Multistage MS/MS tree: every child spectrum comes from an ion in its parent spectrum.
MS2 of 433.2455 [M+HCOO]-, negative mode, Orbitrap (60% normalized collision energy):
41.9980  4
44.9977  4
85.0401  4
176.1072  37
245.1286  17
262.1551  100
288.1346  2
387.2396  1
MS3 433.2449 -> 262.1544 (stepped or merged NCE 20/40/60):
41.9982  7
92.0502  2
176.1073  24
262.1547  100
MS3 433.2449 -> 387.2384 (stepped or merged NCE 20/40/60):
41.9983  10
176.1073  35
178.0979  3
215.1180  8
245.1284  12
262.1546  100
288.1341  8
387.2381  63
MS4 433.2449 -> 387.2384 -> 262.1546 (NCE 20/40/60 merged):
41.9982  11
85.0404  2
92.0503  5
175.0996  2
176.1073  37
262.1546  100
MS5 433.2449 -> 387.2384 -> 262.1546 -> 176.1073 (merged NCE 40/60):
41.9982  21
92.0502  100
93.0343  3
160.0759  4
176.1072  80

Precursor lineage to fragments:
C22H33N4O5- -(C8H13NO3)-> C14H20N3O2-
C22H33N4O5- -(CH2O2)-> C21H31N4O3- -(C7H11NO)-> C14H20N3O2- -(C3H6N2O)-> C11H14NO-
Formula: C21H32N4O3
Smiles: CC(C)(C)C(=O)Nc1ccc(C(=O)NCCNC(=O)NC2CCCCC2)cc1
